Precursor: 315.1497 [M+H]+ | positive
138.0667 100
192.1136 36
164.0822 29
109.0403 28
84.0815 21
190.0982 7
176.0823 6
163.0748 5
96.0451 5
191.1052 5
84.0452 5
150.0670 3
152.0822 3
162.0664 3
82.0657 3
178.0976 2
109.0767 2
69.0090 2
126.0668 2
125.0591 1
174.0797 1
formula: C13H22N4O3S
precursor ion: C13H23N4O3S+
groups: sulfonamide; piperidine; pyrimidine
smiles: CCS(=O)(=O)N(C)C1CCN(c2nc(C)cc(=O)[nH]2)CC1
instrument: Bruker timsTOF Pro 2
collision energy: 40 eV
ccs: 166.8
